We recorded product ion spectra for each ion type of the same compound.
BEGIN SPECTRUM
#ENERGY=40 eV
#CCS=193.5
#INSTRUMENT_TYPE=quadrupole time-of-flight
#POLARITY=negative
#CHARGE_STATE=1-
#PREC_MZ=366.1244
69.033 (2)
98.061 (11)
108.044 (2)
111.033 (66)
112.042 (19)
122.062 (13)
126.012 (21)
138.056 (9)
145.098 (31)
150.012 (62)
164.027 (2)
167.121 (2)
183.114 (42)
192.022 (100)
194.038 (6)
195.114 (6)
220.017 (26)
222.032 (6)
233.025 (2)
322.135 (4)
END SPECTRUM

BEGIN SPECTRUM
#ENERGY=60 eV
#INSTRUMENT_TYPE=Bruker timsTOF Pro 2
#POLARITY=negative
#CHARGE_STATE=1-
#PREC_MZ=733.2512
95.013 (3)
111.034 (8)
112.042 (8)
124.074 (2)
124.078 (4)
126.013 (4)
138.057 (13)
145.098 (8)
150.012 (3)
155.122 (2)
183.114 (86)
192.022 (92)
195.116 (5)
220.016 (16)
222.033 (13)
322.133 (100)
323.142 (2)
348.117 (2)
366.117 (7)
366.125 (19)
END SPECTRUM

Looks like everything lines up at 367.1317 from 366.1244 as [M-H]-; 367.1292 from 733.2512 as [2M-H]- neutral.
formula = C17H22ClN3O4
fragments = from the [M-H]- precursor, 220.017 C11H7ClNO2-; 192.022 C10H7ClNO-; 183.114 C9H15N2O2-; 150.012 C8H5ClN-; 145.098 C6H13N2O2-
smiles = CN(C)CCN(CC(=O)O)C(=O)C1CC(=O)N(c2ccc(Cl)cc2)C1
